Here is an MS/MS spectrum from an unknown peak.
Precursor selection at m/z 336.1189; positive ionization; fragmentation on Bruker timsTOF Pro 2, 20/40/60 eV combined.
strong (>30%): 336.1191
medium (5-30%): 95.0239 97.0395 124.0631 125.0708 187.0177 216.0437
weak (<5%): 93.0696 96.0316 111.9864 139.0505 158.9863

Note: [M+H]+ assumed; M = 336.1189 - 1.0073 = 335.1116 Da.
Within 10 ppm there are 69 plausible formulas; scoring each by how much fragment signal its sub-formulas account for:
C13H19F2N3O3S +0.3 ppm, 100%
C11H13F4N7O -0.4 ppm, 91%
C13H17ClF3N5 -2.5 ppm, 92%
C16H13N7O2 -4.3 ppm, 91%
C11H24F2NO4PS -4.6 ppm, 96%
Looks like C13H19F2N3O3S is the answer: fragments fit, +0.3 ppm, RDBE 5.
Proposed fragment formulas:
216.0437 C7H10N3O3S+, loss of C6H10F2
187.0177 C6H7N2O3S+, loss of C7H13F2N
158.9863 C4H3N2O3S+, loss of C9H17F2N
125.0708 C6H9N2O+, loss of C7H11F2NO2S
124.0631 C6H8N2O+, loss of C7H12F2NO2S
97.0395 C4H5N2O+, loss of C9H15F2NO2S
95.0239 C4H3N2O+, loss of C9H17F2NO2S
The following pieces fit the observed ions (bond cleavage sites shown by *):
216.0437 *CNS(=O)(=O)c1cnn2c1OCCC2
187.0177 *S(=O)(=O)c1cnn2c1OCCC2
125.0708 *c1cnn2c1OCCC2
124.0631 *c1cnn2c1OCCC2
Our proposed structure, O=S(=O)(NCC1CCCCC1(F)F)c1cnn2c1OCCC2, matches the formula C13H19F2N3O3S.
